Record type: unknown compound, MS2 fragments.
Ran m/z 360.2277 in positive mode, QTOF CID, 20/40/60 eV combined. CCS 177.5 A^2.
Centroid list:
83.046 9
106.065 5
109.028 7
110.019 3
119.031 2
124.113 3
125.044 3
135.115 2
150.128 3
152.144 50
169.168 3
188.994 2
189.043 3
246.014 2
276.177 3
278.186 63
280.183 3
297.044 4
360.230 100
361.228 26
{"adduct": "[M+H]+", "formula": "C20H29N3O3", "smiles": "CC1CC1C(=O)N1CCC2(CCCC2CNC(=O)Cc2ccon2)CC1"}
